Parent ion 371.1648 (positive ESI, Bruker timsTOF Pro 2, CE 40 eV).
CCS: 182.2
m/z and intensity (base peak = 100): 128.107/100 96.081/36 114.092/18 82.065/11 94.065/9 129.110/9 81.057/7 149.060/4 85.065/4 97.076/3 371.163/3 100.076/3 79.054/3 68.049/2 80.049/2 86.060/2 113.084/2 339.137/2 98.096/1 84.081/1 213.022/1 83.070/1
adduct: [M+H]+
formula: C17H26N2O5S
smiles: C1C(OC)CN(C)C1CN(C)S(=O)(=O)c1cc(C(=O)O)c(C)cc1C
